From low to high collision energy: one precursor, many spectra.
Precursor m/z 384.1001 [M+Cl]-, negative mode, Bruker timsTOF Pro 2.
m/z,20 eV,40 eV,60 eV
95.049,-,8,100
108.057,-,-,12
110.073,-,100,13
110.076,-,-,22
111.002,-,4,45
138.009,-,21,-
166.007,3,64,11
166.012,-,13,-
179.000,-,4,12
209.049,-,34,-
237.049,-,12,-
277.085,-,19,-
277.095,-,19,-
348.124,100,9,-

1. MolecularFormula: C16H20ClN5O2
2. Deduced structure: CCNC(=O)c1cc(Cl)ccc1NCC(=O)Nc1cc(C)nn1C
